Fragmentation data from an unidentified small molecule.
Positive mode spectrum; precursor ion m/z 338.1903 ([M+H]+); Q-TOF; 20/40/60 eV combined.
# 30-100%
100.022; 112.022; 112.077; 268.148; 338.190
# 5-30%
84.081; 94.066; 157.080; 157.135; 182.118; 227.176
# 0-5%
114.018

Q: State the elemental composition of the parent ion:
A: C17H28N3O2S+
Q: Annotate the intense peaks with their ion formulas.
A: 268.148 C13H22N3OS+, 227.176 C12H23N2O2+, 157.135 C8H17N2O+, 157.080 C7H13N2S+, 112.077 C6H10NO+, 112.022 C5H6NS+, 100.022 C4H6NS+, 84.081 C5H10N+
Q: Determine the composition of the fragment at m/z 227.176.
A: C12H23N2O2+
Q: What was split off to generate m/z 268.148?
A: C4H6O
Q: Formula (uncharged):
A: C17H27N3O2S
Q: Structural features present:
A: amide; piperidine; thiazole
Q: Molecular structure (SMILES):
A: n1ccsc1CCN(CC)C(=O)C1CCN(C(=O)C(C)C)CC1
